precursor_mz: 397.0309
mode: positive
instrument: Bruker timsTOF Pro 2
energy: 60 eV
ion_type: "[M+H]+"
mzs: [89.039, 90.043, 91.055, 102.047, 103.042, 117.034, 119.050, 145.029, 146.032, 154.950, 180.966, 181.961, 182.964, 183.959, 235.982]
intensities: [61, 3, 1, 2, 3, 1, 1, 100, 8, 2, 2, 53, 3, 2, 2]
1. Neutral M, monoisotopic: 396.0222
2. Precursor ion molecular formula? C18H14BrN4O2+
3. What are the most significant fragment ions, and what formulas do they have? 145.029 C9H5O2+; 89.039 C7H5+
4. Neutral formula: C18H13BrN4O2
5. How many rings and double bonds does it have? 14
6. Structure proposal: O=C(NCc1nc(-c2ccc(Br)cc2)n[nH]1)c1cc2ccccc2o1
